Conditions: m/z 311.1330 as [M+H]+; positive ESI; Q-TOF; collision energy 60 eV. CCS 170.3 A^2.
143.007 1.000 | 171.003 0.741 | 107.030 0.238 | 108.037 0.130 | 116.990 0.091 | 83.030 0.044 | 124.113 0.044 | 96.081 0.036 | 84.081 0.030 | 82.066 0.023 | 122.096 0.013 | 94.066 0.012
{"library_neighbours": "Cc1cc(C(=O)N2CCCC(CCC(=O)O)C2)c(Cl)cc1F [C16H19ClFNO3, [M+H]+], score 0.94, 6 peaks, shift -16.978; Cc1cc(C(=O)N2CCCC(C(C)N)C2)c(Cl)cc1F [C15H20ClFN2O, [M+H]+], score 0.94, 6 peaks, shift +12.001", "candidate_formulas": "C16H20ClFN2O (+2.9 ppm), C8H19ClN8O3 (-3.7 ppm), C13H26O4S2 (-4.9 ppm); 37 CHNOPSFCl formulas within 10 ppm", "formula": "C16H20ClFN2O", "groups": "amide; tertiary amine; benzene ring; piperidine; aryl fluoride; aryl chloride", "smiles": "Cc1cc(C(=O)NC2CCN(C3CC3)CC2)c(Cl)cc1F", "name": "2-chloro-N-(1-cyclopropylpiperidin-4-yl)-4-fluoro-5-methylbenzamide"}
